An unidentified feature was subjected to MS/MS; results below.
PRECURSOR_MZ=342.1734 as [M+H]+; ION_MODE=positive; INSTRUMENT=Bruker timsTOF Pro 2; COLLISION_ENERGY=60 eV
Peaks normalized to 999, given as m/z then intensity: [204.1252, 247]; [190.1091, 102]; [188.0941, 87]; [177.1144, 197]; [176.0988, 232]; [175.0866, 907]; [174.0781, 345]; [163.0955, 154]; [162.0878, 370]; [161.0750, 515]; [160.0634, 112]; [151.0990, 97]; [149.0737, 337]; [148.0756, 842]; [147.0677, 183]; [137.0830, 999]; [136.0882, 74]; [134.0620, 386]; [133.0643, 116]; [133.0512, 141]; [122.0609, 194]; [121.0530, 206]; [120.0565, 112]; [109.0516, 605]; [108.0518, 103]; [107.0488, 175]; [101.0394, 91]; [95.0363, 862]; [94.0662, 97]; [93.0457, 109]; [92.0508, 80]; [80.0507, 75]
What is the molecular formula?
C18H20FN5O
What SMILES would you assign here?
O1CCN(c2cc(CCC)nc3ncnn23)CC1c1ccccc1F
